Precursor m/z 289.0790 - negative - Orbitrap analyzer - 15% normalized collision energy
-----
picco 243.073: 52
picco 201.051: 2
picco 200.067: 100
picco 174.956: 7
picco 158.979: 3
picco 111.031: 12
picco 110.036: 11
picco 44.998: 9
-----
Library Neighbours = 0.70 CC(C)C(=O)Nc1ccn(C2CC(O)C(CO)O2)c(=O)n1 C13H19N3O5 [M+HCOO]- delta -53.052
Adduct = [M+HCOO]-
Candidate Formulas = C8H12N4O5 (+0.1 ppm), C6H14F2N4O2S (+1.0 ppm), C11H17ClN2S (+2.9 ppm), C10H19Cl2FO (+4.5 ppm); 8 CHNOPSFCl formulas within 5 ppm
Formula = C8H12N4O5
Precursor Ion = C9H13N4O7-
Fragments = 243.073 C8H11N4O5-, 200.067 C7H10N3O4-, 111.031 C3H3N4O-, 110.036 C4H4N3O-
Np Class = Carbohydrates; Nucleosides
Name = 5-azacytidine
Smiles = C1(n2cnc(N)nc2=O)OC(CO)C(O)C1O
